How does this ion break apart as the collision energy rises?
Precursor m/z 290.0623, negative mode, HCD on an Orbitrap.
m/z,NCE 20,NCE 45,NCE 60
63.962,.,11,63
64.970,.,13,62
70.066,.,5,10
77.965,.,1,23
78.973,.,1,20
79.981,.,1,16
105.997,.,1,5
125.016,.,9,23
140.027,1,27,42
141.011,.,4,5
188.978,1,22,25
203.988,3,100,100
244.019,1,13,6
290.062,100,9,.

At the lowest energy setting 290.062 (C12H17ClNO3S-) is the base peak; at the highest, 203.988 (C7H7ClNO2S-) is.
{"adduct": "[M-H]-", "formula": "C12H18ClNO3S", "smiles": "CCC(CCO)NS(=O)(=O)c1cccc(Cl)c1C"}
